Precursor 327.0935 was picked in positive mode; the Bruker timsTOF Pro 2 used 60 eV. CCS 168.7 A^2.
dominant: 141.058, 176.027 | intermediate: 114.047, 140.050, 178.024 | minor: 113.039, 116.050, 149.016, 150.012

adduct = [M+H]+
neutral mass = 326.0856
precursor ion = C15H20ClN2O2S+
fragments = 176.027 C10H7ClN+, 141.058 C10H7N+, 140.050 C10H6N+
formula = C15H19ClN2O2S
rdbe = 7
groups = secondary amine; benzene ring; pyridine; aryl chloride
smiles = CC(C)S(=O)(=O)CCNCc1ccc(Cl)c2cccnc12
